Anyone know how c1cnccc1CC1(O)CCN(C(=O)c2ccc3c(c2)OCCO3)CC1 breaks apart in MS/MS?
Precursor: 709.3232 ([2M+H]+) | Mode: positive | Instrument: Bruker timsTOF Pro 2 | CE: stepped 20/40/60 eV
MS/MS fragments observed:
**intense** 355.165 [C20H23N2O4+]
**moderate** 94.066 [C6H8N+]	158.098 [C11H12N+]	163.040 [C9H7O3+]	337.155 [C20H21N2O3+]
CCS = 271.0
